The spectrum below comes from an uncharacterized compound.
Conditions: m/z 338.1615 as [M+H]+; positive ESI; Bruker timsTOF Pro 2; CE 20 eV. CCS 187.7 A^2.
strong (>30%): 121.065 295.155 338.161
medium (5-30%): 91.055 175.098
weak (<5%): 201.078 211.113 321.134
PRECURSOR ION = C18H20N5O2+
FORMULA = C18H19N5O2
GROUPS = methoxy; urea; benzene ring
SMILES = COc1cccc(CNC(=O)Nc2ncn(Cc3ccccc3)n2)c1
NAME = 3-(1-benzyl-1H-1,2,4-triazol-3-yl)-1-[(3-methoxyphenyl)methyl]urea
